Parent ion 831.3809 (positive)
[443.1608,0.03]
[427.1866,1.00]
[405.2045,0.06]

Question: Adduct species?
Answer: [2M+Na]+
Question: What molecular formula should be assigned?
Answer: C22H24N6O2
Question: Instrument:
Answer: Bruker timsTOF Pro 2
Question: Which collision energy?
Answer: 20 eV
Question: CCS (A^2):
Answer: 274.9
